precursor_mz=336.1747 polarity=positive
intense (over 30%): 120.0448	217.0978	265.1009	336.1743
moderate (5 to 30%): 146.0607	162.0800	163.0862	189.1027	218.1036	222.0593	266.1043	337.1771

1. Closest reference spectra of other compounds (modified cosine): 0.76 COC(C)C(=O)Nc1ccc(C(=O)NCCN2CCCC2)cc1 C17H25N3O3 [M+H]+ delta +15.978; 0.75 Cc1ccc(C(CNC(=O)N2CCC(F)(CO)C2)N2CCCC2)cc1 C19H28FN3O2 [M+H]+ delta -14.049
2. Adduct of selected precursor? [M+H]+
3. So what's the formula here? C17H25N3O2S
4. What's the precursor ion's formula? C17H26N3O2S+
5. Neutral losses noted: C4H9N (pyrrolidine) to 265.1009
6. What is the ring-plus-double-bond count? 7
7. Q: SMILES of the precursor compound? CSC(C)C(=O)Nc1ccc(C(=O)NCCN2CCCC2)cc1
8. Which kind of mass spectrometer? Bruker timsTOF Pro 2
9. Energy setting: 20/40/60 eV combined
10. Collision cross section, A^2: 192.5
